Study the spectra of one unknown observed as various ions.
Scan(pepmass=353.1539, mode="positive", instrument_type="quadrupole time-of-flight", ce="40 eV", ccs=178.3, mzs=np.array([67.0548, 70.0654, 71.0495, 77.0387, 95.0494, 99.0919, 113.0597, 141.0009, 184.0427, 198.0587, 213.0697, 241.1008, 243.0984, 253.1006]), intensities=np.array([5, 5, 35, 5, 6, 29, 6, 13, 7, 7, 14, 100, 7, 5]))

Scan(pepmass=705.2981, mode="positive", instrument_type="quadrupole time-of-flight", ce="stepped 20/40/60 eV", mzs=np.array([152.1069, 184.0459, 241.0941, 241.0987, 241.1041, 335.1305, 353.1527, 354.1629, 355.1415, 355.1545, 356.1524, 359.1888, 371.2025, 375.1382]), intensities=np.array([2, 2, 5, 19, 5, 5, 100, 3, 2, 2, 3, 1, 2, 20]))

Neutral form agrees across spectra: 352.1466 from 353.1539 as [M+H]+; 352.1454 from 705.2981 as [2M+H]+.
Neutral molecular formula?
C17H24N2O4S
Assign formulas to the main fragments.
from the [2M+H]+ precursor, 353.1527 C17H25N2O4S+
What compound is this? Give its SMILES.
O=S(=O)(c1ccccc1)N1CCCN(CC2(CC(=O)O)CC2)CC1
